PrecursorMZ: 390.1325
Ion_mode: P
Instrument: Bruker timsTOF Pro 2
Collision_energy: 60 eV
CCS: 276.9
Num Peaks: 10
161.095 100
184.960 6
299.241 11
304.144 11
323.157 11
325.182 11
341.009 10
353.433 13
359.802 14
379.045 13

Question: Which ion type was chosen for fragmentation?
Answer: [M+H]+
Question: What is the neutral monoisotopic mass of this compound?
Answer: 389.1255
Question: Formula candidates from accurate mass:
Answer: C18H20ClN5O3 (-0.6 ppm), C15H27Cl2F2N3S (-4.8 ppm), C24H15N5O (-6.3 ppm), C15H23F4NO4S (-8.1 ppm); 122 CHNOPSFCl formulas within 10 ppm
Question: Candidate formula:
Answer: C18H20ClN5O3
Question: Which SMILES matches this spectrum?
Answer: CCOCC1CN(C(=O)Nc2ccn(-c3ccc(Cl)cc3C#N)n2)CCO1
